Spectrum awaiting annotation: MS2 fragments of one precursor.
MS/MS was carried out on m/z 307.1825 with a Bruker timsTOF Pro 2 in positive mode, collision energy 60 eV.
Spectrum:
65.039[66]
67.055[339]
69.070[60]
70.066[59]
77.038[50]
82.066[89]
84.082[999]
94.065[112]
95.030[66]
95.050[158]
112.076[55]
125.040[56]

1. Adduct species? [M+H]+
2. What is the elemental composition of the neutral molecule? C17H23FN2O2
3. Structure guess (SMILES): NC1CCCC1C(=O)N1CCC(Oc2ccc(F)cc2)CC1
